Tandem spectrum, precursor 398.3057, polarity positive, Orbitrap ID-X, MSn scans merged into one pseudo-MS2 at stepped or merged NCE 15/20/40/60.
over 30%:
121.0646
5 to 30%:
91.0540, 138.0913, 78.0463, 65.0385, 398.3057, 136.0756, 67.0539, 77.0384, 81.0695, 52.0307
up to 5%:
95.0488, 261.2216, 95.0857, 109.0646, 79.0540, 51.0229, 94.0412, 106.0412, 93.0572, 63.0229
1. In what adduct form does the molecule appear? [M+H]+
2. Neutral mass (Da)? 397.2981
3. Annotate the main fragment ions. 138.0913 C8H12NO+, 121.0646 C8H9O+, 91.0540 C7H7+
4. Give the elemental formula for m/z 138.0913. C8H12NO+
5. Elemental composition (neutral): C26H39NO2
6. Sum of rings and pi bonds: 8
7. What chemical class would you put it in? Benzenoids > Phenol ethers
8. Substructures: amide; methoxy; benzene ring; long alkyl chain
9. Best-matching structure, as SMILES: CCC=CCC=CCC=CCCCCCCCC(=O)NCc1cccc(OC)c1
10. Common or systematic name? FZ9FWW7N2Q
11. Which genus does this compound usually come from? Lepidium
